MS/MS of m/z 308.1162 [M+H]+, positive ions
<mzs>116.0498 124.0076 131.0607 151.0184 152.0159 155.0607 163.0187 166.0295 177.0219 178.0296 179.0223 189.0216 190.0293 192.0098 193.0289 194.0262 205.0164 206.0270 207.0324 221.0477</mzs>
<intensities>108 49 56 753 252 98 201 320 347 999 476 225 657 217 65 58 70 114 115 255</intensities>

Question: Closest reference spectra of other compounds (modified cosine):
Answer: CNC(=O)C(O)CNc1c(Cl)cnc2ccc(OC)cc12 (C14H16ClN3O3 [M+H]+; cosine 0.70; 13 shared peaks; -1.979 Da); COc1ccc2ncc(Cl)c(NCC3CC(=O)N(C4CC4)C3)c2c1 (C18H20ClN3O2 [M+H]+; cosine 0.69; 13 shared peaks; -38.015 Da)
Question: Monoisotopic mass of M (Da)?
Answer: 307.1088
Question: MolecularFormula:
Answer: C15H18ClN3O2
Question: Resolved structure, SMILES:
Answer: COc1ccc2ncc(Cl)c(NCC(C)(C)C(N)=O)c2c1
Question: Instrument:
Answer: Bruker timsTOF Pro 2
Question: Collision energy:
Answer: 60 eV
Question: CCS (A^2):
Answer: 168.8
